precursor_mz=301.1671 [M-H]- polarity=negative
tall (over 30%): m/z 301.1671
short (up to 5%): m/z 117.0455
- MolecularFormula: C16H22N4O2
- Any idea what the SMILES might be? COCC1(CNC(=O)c2c[nH]c3ncccc23)CCNCC1
- MS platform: Orbitrap ID-X
- Collision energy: NCE 20%
